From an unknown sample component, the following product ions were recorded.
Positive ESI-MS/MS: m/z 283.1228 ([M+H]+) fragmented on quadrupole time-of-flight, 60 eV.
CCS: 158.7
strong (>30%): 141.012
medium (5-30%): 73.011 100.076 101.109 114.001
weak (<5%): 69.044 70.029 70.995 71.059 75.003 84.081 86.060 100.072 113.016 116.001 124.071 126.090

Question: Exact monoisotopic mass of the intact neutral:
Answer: 282.1150
Question: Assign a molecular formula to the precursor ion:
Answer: C12H19N4O2S+
Question: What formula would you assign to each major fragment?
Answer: 141.012 C5H5N2OS+; 113.016 C4H5N2S+; 101.109 C5H13N2+; 100.076 C5H10NO+; 84.081 C5H10N+; 71.059 C3H7N2+
Question: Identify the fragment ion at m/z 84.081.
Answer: C5H10N+
Question: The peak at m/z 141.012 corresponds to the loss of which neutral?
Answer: C7H14N2O
Question: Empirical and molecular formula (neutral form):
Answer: C12H18N4O2S
Question: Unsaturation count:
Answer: 6
Question: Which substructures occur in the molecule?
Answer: amide; urea; thiazole
Question: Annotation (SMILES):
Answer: C(=O)(Nc1nc(C)cs1)N1CCCN(C(C)=O)CC1
